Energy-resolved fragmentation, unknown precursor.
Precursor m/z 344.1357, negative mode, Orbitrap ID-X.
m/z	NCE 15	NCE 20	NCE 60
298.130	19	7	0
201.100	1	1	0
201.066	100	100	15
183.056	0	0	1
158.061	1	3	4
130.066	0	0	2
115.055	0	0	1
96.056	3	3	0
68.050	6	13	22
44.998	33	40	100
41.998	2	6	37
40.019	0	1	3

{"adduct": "[M+HCOO]-", "fragments": "298.130 C15H16N5O2-; 201.066 C11H9N2O2-; 41.998 CNO-", "formula": "C15H17N5O2", "smiles": "CCn1nncc1C(=O)N1Cc2ccccc2CC1C(N)=O"}
